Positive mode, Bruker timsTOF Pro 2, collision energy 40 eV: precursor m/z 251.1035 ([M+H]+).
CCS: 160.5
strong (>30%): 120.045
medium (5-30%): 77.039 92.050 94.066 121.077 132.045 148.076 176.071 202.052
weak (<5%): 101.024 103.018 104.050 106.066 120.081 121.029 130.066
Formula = C12H14N2O4
Smiles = CNC(=O)c1ccc(NC(=O)CCC(=O)O)cc1
